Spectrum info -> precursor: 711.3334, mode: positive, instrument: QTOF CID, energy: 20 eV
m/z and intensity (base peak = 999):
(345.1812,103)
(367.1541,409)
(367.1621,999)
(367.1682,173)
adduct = [2M+Na]+
formula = C17H23F3N2O2
precursor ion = C34H46F6N4NaO4+
